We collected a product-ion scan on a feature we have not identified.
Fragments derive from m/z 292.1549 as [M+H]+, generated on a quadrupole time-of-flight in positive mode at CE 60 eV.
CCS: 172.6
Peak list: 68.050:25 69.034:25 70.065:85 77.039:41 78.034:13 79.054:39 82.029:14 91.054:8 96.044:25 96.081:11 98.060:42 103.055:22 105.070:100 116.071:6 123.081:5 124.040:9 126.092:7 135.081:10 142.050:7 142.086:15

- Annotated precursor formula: C16H22NO4+
- Neutral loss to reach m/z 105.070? C8H13NO4
- Formula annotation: C16H21NO4
- Anyone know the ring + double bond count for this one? 7
- What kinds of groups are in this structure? carboxylic acid; amide; benzene ring; pyrrolidine
- Predicted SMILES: Cc1cccc(OCCC(=O)N2CCC(C(=O)O)C2)c1C
